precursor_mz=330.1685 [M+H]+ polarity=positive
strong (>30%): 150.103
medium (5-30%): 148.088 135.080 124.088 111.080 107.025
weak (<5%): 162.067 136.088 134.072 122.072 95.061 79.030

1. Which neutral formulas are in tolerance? C15H19N7O2 (+3.6 ppm), C12H23N7O2S (-6.6 ppm), C12H20F5N5 (-8.1 ppm); 37 CHNOPSFCl formulas within 10 ppm
2. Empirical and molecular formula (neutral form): C15H19N7O2
3. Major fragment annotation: 162.067 C8H8N3O+; 150.103 C8H12N3+; 148.088 C8H10N3+; 136.088 C7H10N3+; 134.072 C7H8N3+; 124.088 C6H10N3+; 107.025 C5H3N2O+; 95.061 C5H7N2+
4. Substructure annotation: nitrile; pyrimidine
5. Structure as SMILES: CCc1nc2n(n1)CC(Nc1c(C#N)c(=O)n(C)c(=O)n1C)CC2
6. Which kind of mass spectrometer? Bruker timsTOF Pro 2
7. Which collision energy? 60 eV
